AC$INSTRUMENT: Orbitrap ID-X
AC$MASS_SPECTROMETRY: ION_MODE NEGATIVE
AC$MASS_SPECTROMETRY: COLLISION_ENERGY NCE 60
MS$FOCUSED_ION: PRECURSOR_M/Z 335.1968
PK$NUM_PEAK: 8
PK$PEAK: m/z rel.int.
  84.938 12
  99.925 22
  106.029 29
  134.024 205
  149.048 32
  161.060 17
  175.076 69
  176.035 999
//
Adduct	[M-H]-
Neutral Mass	336.2049
Formula	C18H28N2O4
Fragments	176.035 C9H6NO3-, 175.076 C11H11O2-, 149.048 C8H7NO2-
Groups	amide; ketone; alcohol; secondary amine; benzene ring
Name	acebutolol
Smiles	CCCC(=O)Nc1ccc(OCC(O)CNC(C)C)c(C(C)=O)c1
